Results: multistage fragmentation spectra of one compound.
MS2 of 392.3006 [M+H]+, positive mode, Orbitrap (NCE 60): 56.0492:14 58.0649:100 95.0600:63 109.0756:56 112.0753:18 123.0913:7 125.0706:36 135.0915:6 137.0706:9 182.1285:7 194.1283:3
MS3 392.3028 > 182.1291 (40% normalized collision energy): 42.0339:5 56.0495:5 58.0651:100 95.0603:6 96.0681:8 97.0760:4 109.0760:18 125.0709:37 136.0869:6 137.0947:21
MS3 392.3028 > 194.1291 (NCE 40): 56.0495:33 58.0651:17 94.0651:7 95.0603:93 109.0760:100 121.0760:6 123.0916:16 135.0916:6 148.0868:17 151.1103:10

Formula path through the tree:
C21H38N5O2+ -(C12H22N2O)-> C9H16N3O+
C21H38N5O2+ -(C11H22N2O)-> C10H16N3O+
{"formula": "C21H37N5O2", "smiles": "C1(CNC(=O)NC2CCC(CC)(CC)CC2)OCCN(C)C1c1cnn(C)c1"}
